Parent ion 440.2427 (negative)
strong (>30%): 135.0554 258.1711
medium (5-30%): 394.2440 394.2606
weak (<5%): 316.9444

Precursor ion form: [M+HCOO]-. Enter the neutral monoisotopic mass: 395.2434. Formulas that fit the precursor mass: C21H29N7O (+2.9 ppm), C20H39ClFNOS (+5.1 ppm), C16H38N5O2PS (-9.8 ppm); 39 CHNOPSFCl formulas within 10 ppm. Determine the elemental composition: C21H29N7O. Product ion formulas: 258.1711 C14H20N5-; 135.0554 C7H7N2O-. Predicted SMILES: CN1CC2CN(c3cc4c(nn3)CCN(C(=O)NCC3(CC#N)CC3)C4)CC2C1. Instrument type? Bruker timsTOF Pro 2. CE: 40 eV. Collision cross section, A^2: 212.3.
